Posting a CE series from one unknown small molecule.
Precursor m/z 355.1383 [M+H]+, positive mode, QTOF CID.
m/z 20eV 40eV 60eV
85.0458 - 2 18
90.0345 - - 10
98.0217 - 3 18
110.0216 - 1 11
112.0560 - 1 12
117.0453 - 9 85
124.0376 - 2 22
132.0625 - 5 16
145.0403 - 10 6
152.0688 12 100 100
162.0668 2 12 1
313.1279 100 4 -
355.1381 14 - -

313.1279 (C14H16F3N4O+) rules the low-energy spectrum, and 152.0688 (C6H9F3N+) rules the high-energy one.
Formula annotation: C16H17F3N4O2. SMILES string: CC(=O)N1CC(NC(=O)c2ccc(C#N)c(C)n2)CCC1C(F)(F)F.
